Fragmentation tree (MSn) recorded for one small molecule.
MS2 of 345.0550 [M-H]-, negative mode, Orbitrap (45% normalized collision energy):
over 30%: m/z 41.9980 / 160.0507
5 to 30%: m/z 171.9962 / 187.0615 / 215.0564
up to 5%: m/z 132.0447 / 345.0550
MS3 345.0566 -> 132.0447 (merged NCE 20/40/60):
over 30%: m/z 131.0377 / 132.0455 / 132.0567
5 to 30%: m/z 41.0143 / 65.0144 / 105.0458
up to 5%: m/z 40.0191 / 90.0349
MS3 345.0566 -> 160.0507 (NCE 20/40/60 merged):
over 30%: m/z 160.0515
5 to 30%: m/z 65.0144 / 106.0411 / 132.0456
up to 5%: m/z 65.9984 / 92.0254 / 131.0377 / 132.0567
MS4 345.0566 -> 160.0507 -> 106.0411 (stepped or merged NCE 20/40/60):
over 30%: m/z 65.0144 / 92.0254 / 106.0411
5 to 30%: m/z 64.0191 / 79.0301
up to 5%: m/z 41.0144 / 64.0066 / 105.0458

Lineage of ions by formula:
C16H11ClFN4O2- -(C8H5ClFN3O)-> C8H6NO-
C16H11ClFN4O2- -(C8H5ClFNO)-> C8H6N3O- -(C3H2O)-> C5H4N3-
- Deduce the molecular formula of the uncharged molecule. C16H12ClFN4O2
- SMILES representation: O=C(c1cc(F)ccc1Cl)N1CCc2nc3cc[nH]n3c(=O)c2C1
